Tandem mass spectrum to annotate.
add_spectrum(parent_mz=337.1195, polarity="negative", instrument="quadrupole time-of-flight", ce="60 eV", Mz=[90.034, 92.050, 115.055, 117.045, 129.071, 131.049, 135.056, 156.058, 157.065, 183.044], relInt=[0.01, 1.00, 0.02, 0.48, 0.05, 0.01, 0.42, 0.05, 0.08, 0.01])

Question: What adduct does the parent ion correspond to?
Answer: [M-H]-
Question: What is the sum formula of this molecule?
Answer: C19H18N2O4
Question: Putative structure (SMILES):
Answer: NC(=O)c1ccc(NC(=O)CC2(C(=O)O)Cc3ccccc3C2)cc1
